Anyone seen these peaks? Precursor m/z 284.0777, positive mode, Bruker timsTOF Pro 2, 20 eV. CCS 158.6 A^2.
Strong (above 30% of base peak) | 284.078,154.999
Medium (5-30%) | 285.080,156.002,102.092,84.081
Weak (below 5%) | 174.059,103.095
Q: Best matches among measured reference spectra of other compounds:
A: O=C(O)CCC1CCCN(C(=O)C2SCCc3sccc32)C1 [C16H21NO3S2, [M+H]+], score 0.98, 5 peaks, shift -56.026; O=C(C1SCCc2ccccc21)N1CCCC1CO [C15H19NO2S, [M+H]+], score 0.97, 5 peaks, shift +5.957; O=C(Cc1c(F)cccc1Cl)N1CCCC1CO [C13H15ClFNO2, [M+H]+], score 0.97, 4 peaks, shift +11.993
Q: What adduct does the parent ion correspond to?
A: [M+H]+
Q: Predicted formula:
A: C13H17NO2S2
Q: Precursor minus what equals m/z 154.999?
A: C6H11NO2
Q: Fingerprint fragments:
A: 84.081 = tetrahydropyridinium (piperidine type)
Q: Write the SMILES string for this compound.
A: O=C(C1SCCc2sccc21)N1CCCC(O)C1
